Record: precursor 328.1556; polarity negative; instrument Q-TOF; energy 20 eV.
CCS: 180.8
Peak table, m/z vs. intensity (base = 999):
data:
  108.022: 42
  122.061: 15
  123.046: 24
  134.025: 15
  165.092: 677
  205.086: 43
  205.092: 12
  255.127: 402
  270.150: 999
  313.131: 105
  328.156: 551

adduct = [M-H]-
formula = C19H23NO4
smiles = COc1ccc(NC(=O)COc2cccc(OCC(C)C)c2)cc1
